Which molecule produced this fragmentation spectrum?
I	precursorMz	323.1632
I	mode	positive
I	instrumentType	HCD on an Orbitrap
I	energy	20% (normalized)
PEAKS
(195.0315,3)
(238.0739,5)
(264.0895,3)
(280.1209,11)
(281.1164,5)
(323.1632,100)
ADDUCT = [M+H]+
NEUTRAL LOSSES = C3H6 (propene) to 281.1164
FORMULA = C16H23ClN4O
SMILES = CC(C)N1CCN(C(=O)c2cc(NC3CC3)ncc2Cl)CC1
